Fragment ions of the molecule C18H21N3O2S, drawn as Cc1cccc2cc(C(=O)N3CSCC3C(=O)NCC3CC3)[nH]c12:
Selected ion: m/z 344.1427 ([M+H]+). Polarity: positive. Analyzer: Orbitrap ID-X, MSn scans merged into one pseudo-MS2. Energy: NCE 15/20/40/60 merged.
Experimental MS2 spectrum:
273.070 24 C14H13N2O2S+
245.075 8 C13H13N2OS+
216.048 5 C12H10NOS+
188.053 12
173.030 9
158.060 100 C10H8NO+
144.081 5
130.065 24 C9H8N+
103.054 53
95.049 9 C6H7O+
77.039 10 C6H5+
51.023 13 C4H3+
